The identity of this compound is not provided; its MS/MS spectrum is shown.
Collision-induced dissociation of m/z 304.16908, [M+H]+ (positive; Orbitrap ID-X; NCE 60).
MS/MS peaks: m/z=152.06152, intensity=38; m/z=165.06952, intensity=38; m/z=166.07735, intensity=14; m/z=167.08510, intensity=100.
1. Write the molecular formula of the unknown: C21H21NO
2. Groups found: methoxy; secondary amine; benzene ring
3. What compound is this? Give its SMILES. COc1ccccc1CNC(c1ccccc1)c1ccccc1
4. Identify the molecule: N-benzhydryl-N-(2-methoxybenzyl)amine
